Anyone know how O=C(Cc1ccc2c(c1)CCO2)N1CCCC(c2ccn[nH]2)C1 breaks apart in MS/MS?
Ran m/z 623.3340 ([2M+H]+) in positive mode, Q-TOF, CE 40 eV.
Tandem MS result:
{"masses": [133.0643, 152.1184, 312.1717], "heights": [3, 12, 100], "assignment": ["C9H9O+", "C8H14N3+", "C18H22N3O2+"]}
CCS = 248.8
